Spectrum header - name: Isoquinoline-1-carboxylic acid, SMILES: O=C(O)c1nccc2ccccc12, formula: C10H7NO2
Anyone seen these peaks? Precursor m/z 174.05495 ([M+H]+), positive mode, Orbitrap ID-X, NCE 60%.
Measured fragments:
big peaks, 30-100%	128.04913
mid-size peaks, 5-30%	91.05390 95.04884 101.03833 119.04885 146.05979
small peaks, 0-5%	75.02264 77.03828
